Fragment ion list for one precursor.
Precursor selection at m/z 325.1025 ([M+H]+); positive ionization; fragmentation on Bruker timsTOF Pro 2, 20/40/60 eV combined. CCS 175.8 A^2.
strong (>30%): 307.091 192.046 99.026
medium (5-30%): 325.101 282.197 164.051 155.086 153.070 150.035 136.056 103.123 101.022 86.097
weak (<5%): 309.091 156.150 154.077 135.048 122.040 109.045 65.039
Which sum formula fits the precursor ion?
C15H18FN2O3S+
What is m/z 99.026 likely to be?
C5H7S+
What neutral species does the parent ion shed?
H2O (water) to 307.091
Neutral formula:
C15H17FN2O3S
Double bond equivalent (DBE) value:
8
Predicted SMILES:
O=C1CCc2cc(C(=O)NCC3(O)CCSC3)c(F)cc2N1
